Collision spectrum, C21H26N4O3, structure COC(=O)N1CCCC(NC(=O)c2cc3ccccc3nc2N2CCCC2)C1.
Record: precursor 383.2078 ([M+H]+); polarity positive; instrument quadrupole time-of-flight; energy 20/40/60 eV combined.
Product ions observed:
{"mz_array": [128.050, 180.082, 181.078, 182.084, 183.057, 197.080, 206.085, 207.092, 225.103, 383.209], "intensity_array": [5.7, 7.3, 3.7, 2.8, 2.2, 8.2, 9.8, 32.9, 100.0, 87.0], "annotation": ["C9H6N+", "C13H10N+", "C12H9N2+", "C12H10N2+", "C11H7N2O+", "", "C14H10N2+", "C14H11N2+", "C14H13N2O+", "C21H27N4O3+"]}
